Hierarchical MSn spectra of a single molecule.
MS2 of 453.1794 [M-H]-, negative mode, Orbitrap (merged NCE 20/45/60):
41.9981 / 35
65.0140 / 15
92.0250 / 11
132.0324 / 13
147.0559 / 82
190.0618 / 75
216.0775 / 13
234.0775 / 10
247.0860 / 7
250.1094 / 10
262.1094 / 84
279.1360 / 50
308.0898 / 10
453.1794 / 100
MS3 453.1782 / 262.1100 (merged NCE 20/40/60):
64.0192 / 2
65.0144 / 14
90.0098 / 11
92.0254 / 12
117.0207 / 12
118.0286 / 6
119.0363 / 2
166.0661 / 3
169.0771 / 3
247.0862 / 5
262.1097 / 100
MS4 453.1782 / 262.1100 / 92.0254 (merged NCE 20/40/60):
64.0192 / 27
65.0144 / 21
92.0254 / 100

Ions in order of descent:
C24H21N8O2-, minus C9H9N3O2 gives C15H12N5-
Give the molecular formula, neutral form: C24H22N8O2. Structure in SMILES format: c1n[nH]c2ncnc(N3CC(CCNC(=O)c4ccc5[nH]c(=O)n(C)c5c4)c4ccccc43)c12.
